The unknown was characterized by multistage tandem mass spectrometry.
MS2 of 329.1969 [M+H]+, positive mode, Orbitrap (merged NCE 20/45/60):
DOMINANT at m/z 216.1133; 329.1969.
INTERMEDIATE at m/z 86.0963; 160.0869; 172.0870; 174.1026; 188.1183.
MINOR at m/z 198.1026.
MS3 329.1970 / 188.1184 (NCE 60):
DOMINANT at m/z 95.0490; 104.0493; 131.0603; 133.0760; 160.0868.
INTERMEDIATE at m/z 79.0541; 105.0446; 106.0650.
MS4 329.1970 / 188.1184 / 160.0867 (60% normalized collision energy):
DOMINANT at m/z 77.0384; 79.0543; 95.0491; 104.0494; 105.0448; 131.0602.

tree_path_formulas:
C18H25N4O2+, minus C7H11NO2 gives C11H14N3+, minus C2H4 gives C9H10N3+
State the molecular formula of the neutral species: C18H24N4O2
Assigned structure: Cc1cc(C)c(C#N)c(N2CCOC(C(=O)N3CCCCC3)C2)n1
